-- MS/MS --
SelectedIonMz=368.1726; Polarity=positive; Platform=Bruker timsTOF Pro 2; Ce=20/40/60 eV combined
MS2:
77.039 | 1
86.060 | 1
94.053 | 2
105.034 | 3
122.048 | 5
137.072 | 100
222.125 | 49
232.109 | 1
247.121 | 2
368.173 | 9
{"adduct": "[M+H]+", "fragments": "222.125 C11H16N3O2+; 137.072 C7H9N2O+", "formula": "C19H21N5O3", "groups": "amide, benzene ring, morpholine, pyrazole", "smiles": "CC(C)c1cc(C(=O)N2CCOCC2c2noc(-c3ccccc3)n2)n[nH]1"}
